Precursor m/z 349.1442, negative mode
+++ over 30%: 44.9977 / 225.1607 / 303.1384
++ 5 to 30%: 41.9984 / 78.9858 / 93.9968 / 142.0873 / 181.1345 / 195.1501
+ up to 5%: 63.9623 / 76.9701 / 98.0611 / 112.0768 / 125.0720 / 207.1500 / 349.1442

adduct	[M+HCOO]-
formula	C13H24N2O4S
precursor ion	C14H25N2O6S-
fragments	303.1384 C13H23N2O4S-; 225.1607 C12H21N2O2-; 195.1501 C11H19N2O-; 181.1345 C10H17N2O-; 41.9984 CNO-
diagnostic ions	41.9984 = cyanate
smiles	CC1CC(C(=O)NC2CCCN(S(C)(=O)=O)C2)CCO1
name	N-(1-methanesulfonylpiperidin-3-yl)-2-methyloxane-4-carboxamide
instrument	Orbitrap ID-X, MSn scans merged into one pseudo-MS2
collision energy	NCE 15/20/40/60 merged
